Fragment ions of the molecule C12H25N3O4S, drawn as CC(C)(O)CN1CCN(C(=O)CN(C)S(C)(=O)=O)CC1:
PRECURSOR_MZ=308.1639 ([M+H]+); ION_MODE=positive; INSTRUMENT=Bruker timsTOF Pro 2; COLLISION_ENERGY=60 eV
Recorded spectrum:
strong (>30%): 97.077 98.061 98.097 112.113 122.028
medium (5-30%): 78.986 82.066 83.062 125.072 125.108 139.124 141.140
CCS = 165.8
